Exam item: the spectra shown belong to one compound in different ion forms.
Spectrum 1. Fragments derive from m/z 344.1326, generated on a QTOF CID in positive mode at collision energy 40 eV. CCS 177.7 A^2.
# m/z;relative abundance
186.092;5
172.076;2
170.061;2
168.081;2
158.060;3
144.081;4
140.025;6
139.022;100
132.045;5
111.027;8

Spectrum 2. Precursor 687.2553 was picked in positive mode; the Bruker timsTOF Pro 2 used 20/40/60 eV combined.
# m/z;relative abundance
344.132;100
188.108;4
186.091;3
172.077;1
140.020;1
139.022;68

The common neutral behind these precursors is 343.1253 from 344.1326 as [M+H]+, 343.1240 from 687.2553 as [2M+H]+.
Question: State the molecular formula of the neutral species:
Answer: C19H21NO3S
Question: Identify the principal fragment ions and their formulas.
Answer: from the [2M+H]+ precursor, 344.132 C19H22NO3S+; 188.108 C12H14NO+; 186.091 C12H12NO+; 139.022 C7H7OS+
Question: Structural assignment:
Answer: Cc1cc(C(=O)N2CC(CCC(=O)O)Cc3ccccc32)c(C)s1
